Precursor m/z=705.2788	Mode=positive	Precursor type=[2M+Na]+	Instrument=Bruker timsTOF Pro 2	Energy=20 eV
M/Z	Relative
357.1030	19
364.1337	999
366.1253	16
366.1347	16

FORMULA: C20H23NO2S
